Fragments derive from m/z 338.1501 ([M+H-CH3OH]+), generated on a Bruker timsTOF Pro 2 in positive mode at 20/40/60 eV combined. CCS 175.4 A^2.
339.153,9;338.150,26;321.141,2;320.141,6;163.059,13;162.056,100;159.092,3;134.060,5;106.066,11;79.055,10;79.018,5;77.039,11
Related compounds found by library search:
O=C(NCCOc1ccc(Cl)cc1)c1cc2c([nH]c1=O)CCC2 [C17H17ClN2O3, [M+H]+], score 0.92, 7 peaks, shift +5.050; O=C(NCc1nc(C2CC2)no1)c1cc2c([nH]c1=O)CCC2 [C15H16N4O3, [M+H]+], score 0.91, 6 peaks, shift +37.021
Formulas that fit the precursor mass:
C20H23N3O4 (+0.5 ppm), C13H20F5N7 (-2.7 ppm), C18H28NO5P (-4.0 ppm), C14H28ClN3O6 (+6.4 ppm), C16H27N5OS2 (+9.0 ppm); 66 CHNOPSFCl formulas within 10 ppm
What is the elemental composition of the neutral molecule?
C20H23N3O4
Can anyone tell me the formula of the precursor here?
C19H20N3O3+
Can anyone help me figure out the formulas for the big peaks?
162.056 C9H8NO2+; 106.066 C7H8N+; 77.039 C6H5+
Neutral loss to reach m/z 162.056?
C10H12N2O
Any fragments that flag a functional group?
77.039 = phenyl
Resolved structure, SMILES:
CCc1[nH]c(C(=O)Nc2ccccc2N2CCCC2=O)c(C)c1C(=O)OC
